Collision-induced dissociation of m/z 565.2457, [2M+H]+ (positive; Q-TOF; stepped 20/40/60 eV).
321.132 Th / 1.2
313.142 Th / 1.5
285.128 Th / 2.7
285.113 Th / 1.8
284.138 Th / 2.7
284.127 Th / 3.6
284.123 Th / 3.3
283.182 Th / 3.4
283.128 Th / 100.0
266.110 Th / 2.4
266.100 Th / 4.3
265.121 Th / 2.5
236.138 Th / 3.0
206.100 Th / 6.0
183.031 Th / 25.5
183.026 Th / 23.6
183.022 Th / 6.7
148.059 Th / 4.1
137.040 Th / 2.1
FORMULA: C14H19FN2OS
PRECURSOR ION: C28H39F2N4O2S2+
SMILES: CSCc1cc(C(=O)N2CCC(CN)C2)ccc1F
